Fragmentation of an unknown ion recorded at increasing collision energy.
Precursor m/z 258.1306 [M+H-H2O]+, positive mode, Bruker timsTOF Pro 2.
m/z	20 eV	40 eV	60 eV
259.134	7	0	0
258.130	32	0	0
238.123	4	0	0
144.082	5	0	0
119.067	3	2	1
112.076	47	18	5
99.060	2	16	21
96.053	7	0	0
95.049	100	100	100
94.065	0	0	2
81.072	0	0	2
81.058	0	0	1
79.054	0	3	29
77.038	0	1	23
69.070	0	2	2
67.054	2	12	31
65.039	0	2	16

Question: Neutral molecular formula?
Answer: C13H19F2NO3
Question: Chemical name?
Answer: rac-(1R,2S)-2-(4,4-difluorocyclohexaneamido)cyclopentane-1-carboxylic acid
Question: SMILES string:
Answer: N(C(=O)C1CCC(F)(F)CC1)C1CCCC1C(=O)O
